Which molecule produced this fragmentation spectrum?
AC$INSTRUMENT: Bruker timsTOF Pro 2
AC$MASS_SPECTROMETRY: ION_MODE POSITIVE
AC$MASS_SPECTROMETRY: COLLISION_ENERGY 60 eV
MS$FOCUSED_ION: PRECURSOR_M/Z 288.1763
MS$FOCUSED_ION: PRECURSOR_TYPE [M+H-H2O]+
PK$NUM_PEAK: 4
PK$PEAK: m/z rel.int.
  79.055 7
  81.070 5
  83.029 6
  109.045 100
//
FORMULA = C18H24FNO2
SMILES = O=C(NCC1CCCC1O)C1(c2cccc(F)c2)CCCC1
